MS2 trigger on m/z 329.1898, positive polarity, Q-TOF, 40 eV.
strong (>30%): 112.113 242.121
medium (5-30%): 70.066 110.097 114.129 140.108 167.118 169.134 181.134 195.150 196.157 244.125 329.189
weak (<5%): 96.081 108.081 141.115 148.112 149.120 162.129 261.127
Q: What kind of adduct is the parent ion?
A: [M+H]+
Q: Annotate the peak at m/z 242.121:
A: C12H20NO2S+
Q: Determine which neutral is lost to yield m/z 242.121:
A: C4H9NO
Q: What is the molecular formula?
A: C16H28N2O3S
Q: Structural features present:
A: lactam, tertiary amine
Q: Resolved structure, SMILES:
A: CC(C)N1CCCC(N2CCC3(CCC3)S(=O)(=O)CC2)C1=O
Q: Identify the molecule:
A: 8-[2-oxo-1-(propan-2-yl)piperidin-3-yl]-5lambda6-thia-8-azaspiro[3.6]decane-5,5-dione
